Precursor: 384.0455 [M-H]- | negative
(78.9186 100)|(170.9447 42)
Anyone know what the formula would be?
C16H20BrNO5
Which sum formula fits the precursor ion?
C16H19BrNO5-
Identify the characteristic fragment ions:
78.9186 = bromide
Putative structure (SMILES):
CC(Oc1ccccc1Br)C(=O)N(CC(=O)O)C1CCOCC1
MS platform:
Bruker timsTOF Pro 2
Collision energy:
60 eV
CCS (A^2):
183.6
